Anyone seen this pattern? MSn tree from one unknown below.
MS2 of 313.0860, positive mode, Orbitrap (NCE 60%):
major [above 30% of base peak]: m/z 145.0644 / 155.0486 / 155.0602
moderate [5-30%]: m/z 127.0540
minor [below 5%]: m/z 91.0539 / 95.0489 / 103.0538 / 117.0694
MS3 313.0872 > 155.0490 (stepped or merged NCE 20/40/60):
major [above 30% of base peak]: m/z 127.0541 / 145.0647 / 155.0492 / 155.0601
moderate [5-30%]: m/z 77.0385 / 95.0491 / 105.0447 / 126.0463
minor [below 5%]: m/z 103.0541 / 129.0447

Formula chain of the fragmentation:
C14H13N6OS+ -(C3H6N6S)-> C11H7O+
{"adduct": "[M+H]+", "formula": "C14H12N6OS", "smiles": "Cn1nnc(NC(=S)NC(=O)c2cccc3ccccc23)n1"}
